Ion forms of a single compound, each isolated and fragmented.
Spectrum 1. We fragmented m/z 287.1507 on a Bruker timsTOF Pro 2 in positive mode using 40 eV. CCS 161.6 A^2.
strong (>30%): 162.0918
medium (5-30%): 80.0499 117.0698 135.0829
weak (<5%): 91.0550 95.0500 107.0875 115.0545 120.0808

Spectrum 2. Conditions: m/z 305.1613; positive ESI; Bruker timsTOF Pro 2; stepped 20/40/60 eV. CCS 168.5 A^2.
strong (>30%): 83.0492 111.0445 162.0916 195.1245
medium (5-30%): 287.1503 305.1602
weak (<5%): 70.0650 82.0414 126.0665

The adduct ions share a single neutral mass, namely 304.1540 from 287.1507 as [M+H-H2O]+, 304.1540 from 305.1613 as [M+H]+.
1. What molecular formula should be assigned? C15H20N4O3
2. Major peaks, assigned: from the [M+H]+ precursor, 287.1503 C15H19N4O2+; 195.1245 C9H15N4O+; 162.0916 C10H12NO+; 111.0445 C6H7O2+; 83.0492 C5H7O+
3. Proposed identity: N-[1-(1-{[5-(hydroxymethyl)furan-2-yl]methyl}pyrrolidin-3-yl)-1H-pyrazol-3-yl]acetamide
4. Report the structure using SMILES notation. CC(=O)Nc1ccn(C2CCN(Cc3ccc(CO)o3)C2)n1
